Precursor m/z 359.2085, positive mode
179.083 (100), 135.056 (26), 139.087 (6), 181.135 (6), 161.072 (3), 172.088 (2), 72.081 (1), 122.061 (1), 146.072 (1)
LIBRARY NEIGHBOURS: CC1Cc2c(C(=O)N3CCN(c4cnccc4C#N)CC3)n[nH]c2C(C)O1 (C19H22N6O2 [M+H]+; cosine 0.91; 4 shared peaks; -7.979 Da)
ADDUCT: [M+H]+
FORMULA: C19H26N4O3
SMILES: C(C)(C)N(Cc1cc(C2CC2)on1)C(=O)c1n[nH]c2c1CC(C)OC2C
INSTRUMENT: Bruker timsTOF Pro 2
COLLISION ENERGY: 40 eV
CCS: 192.1
